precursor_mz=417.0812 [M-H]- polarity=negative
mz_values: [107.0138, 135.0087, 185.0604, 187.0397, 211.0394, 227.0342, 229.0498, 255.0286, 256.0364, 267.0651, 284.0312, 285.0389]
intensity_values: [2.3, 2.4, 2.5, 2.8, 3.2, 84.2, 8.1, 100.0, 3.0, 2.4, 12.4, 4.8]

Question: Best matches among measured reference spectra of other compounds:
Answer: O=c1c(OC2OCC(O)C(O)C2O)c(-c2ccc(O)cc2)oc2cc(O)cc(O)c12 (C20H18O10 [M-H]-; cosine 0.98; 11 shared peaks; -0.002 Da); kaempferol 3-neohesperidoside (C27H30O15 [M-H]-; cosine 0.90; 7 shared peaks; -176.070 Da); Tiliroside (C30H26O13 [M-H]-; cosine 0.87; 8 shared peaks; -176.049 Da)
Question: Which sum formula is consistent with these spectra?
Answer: C20H18O10
Question: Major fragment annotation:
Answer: 285.0389 C15H9O6-; 284.0312 C15H8O6-; 255.0286 C14H7O5-
Question: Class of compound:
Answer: Phenylpropanoids and polyketides > Flavonoids > Flavonoid glycosides
Question: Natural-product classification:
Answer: Shikimates and Phenylpropanoids > Flavonoids > Flavonols
Question: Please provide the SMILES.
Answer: O=c1c(OC2OC(CO)C(O)C2O)c(-c2ccc(O)cc2)oc2cc(O)cc(O)c12
Question: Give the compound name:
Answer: Juglanin
Question: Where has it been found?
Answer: Rosa gallica, Polygonum aviculare, among others
Question: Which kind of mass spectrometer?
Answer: Orbitrap ID-X
Question: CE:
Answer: 60% (normalized)
